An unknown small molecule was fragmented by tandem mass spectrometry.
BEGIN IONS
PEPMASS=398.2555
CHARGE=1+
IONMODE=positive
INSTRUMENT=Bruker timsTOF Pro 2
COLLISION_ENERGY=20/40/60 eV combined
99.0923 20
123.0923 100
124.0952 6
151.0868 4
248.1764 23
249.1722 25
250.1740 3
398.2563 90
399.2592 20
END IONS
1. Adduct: [M+H]+
2. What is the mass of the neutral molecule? 397.2478
3. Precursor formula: C22H32N5O2+
4. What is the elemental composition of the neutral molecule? C22H31N5O2
5. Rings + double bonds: 10
6. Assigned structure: Cc1cccc(NC(=O)CN2CCN(C(=O)Cc3c(C)nn(C)c3C)CC2)c1C
